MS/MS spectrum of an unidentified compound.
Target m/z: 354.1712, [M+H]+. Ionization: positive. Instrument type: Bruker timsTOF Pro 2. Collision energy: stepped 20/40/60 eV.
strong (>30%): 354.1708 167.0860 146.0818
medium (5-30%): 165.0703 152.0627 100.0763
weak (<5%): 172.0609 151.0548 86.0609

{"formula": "C21H23NO4", "smiles": "COC1(C(=O)O)CCN(C(=O)CC(c2ccccc2)c2ccccc2)C1"}
